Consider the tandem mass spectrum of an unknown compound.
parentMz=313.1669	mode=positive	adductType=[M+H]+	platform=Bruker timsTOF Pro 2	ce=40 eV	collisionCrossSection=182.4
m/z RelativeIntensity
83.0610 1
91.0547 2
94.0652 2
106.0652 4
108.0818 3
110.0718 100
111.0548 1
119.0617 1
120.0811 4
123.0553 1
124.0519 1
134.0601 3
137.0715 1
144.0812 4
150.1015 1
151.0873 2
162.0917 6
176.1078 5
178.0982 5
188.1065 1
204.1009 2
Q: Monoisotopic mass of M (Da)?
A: 312.1586
Q: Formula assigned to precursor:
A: C17H21N4O2+
Q: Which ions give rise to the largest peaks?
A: 176.1078 C11H14NO+; 162.0917 C10H12NO+; 110.0718 C5H8N3+
Q: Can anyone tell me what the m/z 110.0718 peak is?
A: C5H8N3+
Q: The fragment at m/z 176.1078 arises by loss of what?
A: C6H7N3O
Q: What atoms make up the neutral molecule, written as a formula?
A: C17H20N4O2
Q: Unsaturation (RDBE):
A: 10
Q: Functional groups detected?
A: amide, lactam, benzene ring, pyrazole
Q: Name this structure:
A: 1-(1-methyl-1H-pyrazol-4-yl)-N-(4-methylphenyl)-6-oxopiperidine-3-carboxamide
Q: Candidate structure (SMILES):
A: C1C(C(=O)Nc2ccc(C)cc2)CCC(=O)N1c1cnn(C)c1
